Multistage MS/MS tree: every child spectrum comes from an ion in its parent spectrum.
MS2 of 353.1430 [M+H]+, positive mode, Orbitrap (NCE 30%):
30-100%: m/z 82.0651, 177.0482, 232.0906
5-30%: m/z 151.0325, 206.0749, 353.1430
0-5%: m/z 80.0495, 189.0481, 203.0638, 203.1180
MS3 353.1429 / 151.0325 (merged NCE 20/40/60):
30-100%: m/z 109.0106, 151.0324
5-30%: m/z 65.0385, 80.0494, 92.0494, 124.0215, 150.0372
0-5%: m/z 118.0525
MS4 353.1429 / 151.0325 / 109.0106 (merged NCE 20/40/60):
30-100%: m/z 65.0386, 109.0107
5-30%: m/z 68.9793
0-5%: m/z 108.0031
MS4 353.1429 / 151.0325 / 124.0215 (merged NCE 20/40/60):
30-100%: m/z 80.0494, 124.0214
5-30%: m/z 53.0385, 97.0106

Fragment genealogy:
C19H21N4OS+, minus C12H14N2O gives C7H7N2S+, minus CH2N2 gives C6H5S+
C19H21N4OS+, minus C12H14N2O gives C7H7N2S+, minus CHN gives C6H6NS+
{"formula": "C19H20N4OS", "smiles": "c1ccccc1NC(=O)CN1CCN(c2nc3ccccc3s2)CC1"}
